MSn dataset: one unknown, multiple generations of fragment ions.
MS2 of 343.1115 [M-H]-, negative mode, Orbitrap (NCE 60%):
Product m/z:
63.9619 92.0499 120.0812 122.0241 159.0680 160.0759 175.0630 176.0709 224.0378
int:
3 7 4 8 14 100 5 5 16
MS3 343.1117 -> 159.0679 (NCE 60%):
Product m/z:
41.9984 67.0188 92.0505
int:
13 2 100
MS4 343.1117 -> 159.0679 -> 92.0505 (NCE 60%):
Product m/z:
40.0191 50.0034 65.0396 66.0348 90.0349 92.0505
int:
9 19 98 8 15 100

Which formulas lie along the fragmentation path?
C18H19N2O3S- -(C8H10NO2S)-> C10H9NO- -(C4H3O)-> C6H6N-
Best-fit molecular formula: C18H20N2O3S. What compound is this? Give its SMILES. c1(S(=O)(=O)Nc2c(C)cccc2C)ccc(NC(=O)C2CC2)cc1.
